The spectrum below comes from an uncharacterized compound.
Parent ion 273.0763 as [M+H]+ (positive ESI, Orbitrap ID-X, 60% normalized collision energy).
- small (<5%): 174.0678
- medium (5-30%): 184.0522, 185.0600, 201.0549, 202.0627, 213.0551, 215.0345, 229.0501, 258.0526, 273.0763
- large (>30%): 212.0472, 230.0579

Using [M+H]+, the arithmetic 273.0763 - 1.0073 gives 272.0690 Da for M.
For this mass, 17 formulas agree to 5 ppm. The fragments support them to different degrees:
C7H14ClFN4O4 +1.0 ppm, 92%
C15H12O5 +2.0 ppm, 100%
C13H14F2O2S +2.8 ppm, 95%
Result: C15H12O5 explains the most MS/MS signal at +2.0 ppm, RDBE 10.
Product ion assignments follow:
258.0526 C14H10O5+, loss of a methyl radical (CH3)
230.0579 C13H10O4+, loss of C2H3O
229.0501 C13H9O4+, loss of C2H4O
215.0345 C12H7O4+, loss of C3H6O
213.0551 C13H9O3+, loss of C2H4O2
212.0472 C13H8O3+, loss of C2H5O2
201.0549 C12H9O3+, loss of C3H4O2
Matched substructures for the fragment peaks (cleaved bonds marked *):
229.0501 *c1cc(O)c2c(=O)c3c(*)cc(O)cc3oc2c1
Compound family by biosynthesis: Polyketides; Xanthones
Source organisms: Penicillium griseofulvum, Penicillium concentricum and others
What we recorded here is Griseoxanthone C, with formula C15H12O5 and SMILES Cc1cc(O)cc2oc3cc(OC)cc(O)c3c(=O)c12.
